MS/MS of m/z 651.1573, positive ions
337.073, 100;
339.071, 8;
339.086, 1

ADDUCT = [2M+Na]+
NEUTRAL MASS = 314.0837
FORMULA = C15H14N4O2S
INSTRUMENT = Bruker timsTOF Pro 2
COLLISION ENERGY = stepped 20/40/60 eV
CCS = 263.6
